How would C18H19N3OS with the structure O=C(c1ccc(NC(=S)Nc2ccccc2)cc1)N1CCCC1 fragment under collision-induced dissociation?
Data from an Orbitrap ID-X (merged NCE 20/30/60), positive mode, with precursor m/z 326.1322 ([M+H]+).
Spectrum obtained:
big peaks (> 30 %): 162.0006 [C8H4NOS+], 233.0741 [C12H13N2OS+], 326.1326 [C18H20N3OS+]. mid-size peaks (5–30 %): 55.0541 [C4H7+], 98.0598 [C5H8NO+], 120.0442 [C7H6NO+], 137.0054, 191.1176 [C11H15N2O+], 208.0789. small peaks (≤ 5 %): 94.0648 [C6H8N+], 134.0058 [C7H4NS+], 136.0213 [C7H6NS+], 146.0961 [C10H12N+].
